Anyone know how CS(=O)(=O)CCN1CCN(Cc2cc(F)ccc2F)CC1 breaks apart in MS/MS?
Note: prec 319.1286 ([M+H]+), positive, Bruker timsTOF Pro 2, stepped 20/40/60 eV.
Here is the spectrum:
high, above 30% of base peak: 127.0361 [C7H5F2+] 319.1292 [C14H21F2N2O2S+] | mid, 5-30%: 70.0654 [C4H8N+] 84.0683 [C4H8N2+] 113.1081 [C6H13N2+] 150.0590 [C5H12NO2S+] 170.0780 [C9H10F2N+] 182.0781 [C10H10F2N+] 213.1199 [C11H15F2N2+] 225.1202 [C12H15F2N2+] | low, below 5%: 84.0808 [C5H10N+] 101.0201
